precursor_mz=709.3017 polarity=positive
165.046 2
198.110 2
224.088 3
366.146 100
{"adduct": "[2M+Na]+", "formula": "C15H25N3O4S", "smiles": "Cc1csc(C(C)NC(=O)NCC2(OCCO)CCOCC2)n1", "instrument": "Bruker timsTOF Pro 2", "collision_energy": "20/40/60 eV combined", "ccs": "255.9"}
